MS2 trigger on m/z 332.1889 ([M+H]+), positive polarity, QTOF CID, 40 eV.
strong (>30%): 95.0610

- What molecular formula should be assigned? C17H22FN5O
- Does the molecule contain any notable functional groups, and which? amide; tertiary amine; pyridine; pyrrolidine; pyrazole
- Write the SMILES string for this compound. CN(CC1CC(F)CN1Cc1cnn(C)c1)C(=O)c1ccncc1
